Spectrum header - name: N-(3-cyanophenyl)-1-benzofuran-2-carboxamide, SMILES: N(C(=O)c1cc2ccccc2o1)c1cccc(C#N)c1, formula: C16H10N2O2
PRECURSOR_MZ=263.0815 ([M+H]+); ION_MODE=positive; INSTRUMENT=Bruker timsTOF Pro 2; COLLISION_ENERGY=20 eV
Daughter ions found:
[263.082,100.0] C16H11N2O2+
[145.029,73.9] C9H5O2+
[145.041,17.0] C8H5N2O+
[119.050,15.3] C8H7O+
[91.055,5.2] C7H7+
[117.045,4.5] C7H5N2+
